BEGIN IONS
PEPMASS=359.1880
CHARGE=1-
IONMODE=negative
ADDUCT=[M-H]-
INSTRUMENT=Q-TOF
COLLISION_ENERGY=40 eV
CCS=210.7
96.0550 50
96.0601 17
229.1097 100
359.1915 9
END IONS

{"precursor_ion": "C22H23N4O-", "formula": "C22H24N4O", "name": "N-[4-methyl-1-(1,2,3,4-tetrahydronaphthalen-1-yl)-1H-pyrazol-5-yl]-3-(pyridin-3-yl)propanamide", "smiles": "Cc1cnn(C2CCCc3ccccc32)c1NC(=O)CCc1cccnc1"}
